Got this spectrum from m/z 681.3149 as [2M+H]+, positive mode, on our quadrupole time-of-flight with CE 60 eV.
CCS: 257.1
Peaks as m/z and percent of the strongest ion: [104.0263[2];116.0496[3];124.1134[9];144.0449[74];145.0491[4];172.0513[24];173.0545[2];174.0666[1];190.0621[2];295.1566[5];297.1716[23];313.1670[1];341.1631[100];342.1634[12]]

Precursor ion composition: C36H41N8O6+
Best-fit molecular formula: C18H20N4O3
Structural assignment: O=C(O)C1CC2CCCCC2N1C(=O)c1ccc(-n2ccnn2)cc1
Compound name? 1-[4-(1H-1,2,3-triazol-1-yl)benzoyl]-octahydro-1H-indole-2-carboxylic acid
